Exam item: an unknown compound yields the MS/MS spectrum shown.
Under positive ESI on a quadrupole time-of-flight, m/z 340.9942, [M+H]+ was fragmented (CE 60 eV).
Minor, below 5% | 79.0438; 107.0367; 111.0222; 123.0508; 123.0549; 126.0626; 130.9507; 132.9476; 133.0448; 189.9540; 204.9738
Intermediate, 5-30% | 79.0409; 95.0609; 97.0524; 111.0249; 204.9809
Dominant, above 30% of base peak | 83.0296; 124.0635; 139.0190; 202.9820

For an [M+H]+ ion, the uncharged species has mass 340.9942 - 1.0073 = 339.9869 Da.
The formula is C13H10BrFN2O3 (+3.1 ppm, RDBE 9).
Assigned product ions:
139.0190 C7H4FO2+, loss of C6H7BrN2O
124.0635 C6H8N2O+, loss of C7H3BrFO2
111.0249 C6H4FO+, loss of C7H7BrN2O2
95.0609 C5H7N2+, loss of C8H4BrFO3
83.0296 C5H4F+, loss of C8H7BrN2O3
Substructure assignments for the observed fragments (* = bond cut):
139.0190 *C(=O)c1ccc(O)cc1F
124.0635 *Nc1cn(C)cc(*)c1=O
111.0249 *c1ccc(O)cc1F
Identification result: N-(5-bromo-1-methyl-4-oxo-1,4-dihydropyridin-3-yl)-2-fluoro-4-hydroxybenzamide (C13H10BrFN2O3) with SMILES Cn1cc(Br)c(=O)c(NC(=O)c2ccc(O)cc2F)c1.
